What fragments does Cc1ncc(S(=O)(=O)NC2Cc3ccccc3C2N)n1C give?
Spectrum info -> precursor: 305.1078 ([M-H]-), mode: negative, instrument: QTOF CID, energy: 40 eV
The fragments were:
174.0343 1.000 C5H8N3O2S- / 77.9666 0.214 NO2S- / 95.0618 0.183 C5H7N2- / 305.1074 0.032 C14H17N4O2S- / 159.0227 0.027 C5H7N2O2S- / 159.0252 0.022
